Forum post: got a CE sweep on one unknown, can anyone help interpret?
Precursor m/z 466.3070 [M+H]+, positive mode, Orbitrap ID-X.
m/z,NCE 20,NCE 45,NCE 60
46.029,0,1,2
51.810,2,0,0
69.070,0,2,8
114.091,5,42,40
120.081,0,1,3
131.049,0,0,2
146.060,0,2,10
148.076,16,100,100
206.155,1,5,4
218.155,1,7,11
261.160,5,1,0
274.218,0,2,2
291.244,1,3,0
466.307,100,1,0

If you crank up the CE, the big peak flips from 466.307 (C28H40N3O3+) to 148.076 (C9H10NO+).
1. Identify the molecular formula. C28H39N3O3
2. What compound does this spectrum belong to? JDTic
3. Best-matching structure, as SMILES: CC(C)C(CN1CCC(C)(c2cccc(O)c2)C(C)C1)NC(=O)C1Cc2ccc(O)cc2CN1
